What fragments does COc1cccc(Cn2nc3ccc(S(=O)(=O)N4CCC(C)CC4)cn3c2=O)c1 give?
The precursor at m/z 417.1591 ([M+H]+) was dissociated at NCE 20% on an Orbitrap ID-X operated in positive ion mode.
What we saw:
>30%: 121.0645 [C8H9O+], 417.1589 [C20H25N4O4S+]
5-30%: 98.0961 [C6H12N+], 309.1016 [C13H17N4O3S+]
<5%: 272.1029, 320.0699 [C14H14N3O4S+]
